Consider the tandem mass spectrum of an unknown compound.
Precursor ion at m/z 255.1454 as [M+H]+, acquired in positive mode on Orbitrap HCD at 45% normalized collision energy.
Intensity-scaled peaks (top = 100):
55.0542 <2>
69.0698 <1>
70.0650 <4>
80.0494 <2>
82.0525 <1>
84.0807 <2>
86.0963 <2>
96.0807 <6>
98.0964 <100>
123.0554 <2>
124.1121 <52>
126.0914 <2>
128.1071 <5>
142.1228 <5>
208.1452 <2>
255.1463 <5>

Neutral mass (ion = [M+H]+): 255.1454 - 1.0073 = 254.1381 Da.
5 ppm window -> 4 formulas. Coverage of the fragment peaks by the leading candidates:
C11H18N4O3 +0.9 ppm, 100%
C9H20F2N4S +1.8 ppm, 91%
C8H19FN4O4 -3.6 ppm, 65%
C6H19ClN8O +4.3 ppm, 59%
C9H20F2N4S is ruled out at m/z 142.1228, a fragment that C11H18N4O3 explains as C8H16NO+.
Preferred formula C11H18N4O3 -- +0.9 ppm, RDBE 5, strongest fragment support.
The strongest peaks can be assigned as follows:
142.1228 C8H16NO+, loss of C3H3N3O2
128.1071 C7H14NO+, loss of C4H5N3O2
124.1121 C8H14N+, loss of C3H5N3O3
98.0964 C6H12N+, loss of C5H7N3O3
96.0807 C6H10N+, loss of C5H9N3O3
Observed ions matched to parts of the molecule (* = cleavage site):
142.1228 *CC(O)CN1CCCCC1
128.1071 *C(O)CN1CCCCC1
124.1121 *CC(*)CN1CCCCC1
98.0964 *CN1CCCCC1
Identity: Pimonidazole, C11H18N4O3, structure O=[N+]([O-])c1nccn1CC(O)CN1CCCCC1.
